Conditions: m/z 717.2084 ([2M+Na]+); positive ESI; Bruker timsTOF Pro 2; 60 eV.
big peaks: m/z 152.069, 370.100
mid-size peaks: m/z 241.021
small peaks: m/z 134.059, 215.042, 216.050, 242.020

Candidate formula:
C14H16F3N3O4
What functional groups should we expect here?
carboxylic acid; urea; pyridine; piperidine; trifluoromethyl
Candidate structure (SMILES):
O=C(O)C1CCCN(C(=O)Nc2cccn(CC(F)(F)F)c2=O)C1
